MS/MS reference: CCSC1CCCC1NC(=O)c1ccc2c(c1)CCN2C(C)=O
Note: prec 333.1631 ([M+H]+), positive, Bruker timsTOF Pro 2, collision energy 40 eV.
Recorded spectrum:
dominant [>30%] at m/z 146.0606 / 188.0713.
intermediate [5-30%] at m/z 118.0654.
Collision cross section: 184.4
